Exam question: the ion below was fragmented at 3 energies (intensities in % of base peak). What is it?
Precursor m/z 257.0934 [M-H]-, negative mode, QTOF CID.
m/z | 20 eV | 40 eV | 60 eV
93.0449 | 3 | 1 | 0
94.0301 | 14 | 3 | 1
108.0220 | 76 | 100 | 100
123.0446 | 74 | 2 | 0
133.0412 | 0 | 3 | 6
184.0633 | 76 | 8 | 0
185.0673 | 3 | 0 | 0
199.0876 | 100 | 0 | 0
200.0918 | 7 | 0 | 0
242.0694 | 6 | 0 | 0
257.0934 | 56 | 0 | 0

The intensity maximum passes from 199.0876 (C12H11N2O-) at low energy to 108.0220 (C6H4O2-) at high energy.
Candidate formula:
C14H14N2O3
Annotation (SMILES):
COc1ccc(OCC(=O)Nc2cccnc2)cc1
